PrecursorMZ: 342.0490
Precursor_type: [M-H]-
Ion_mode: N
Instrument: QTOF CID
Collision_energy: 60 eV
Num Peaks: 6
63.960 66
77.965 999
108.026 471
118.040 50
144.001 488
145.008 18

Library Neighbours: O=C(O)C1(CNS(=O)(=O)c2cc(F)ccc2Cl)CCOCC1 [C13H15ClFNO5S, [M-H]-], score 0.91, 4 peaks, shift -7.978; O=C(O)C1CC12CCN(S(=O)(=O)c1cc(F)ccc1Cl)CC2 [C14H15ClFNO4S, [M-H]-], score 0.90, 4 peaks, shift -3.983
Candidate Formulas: C14H15ClFN3O2S (+1.5 ppm), C13H15FN3O3PS (+2.0 ppm), C14H9N5O6 (+2.9 ppm), C11H16Cl2F5NO (+9.8 ppm); 102 CHNOPSFCl formulas within 10 ppm
Formula: C14H15ClFN3O2S
Precursor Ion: C14H14ClFN3O2S-
Smiles: O=S(=O)(NCc1cnn2c1CCCC2)c1cc(F)ccc1Cl
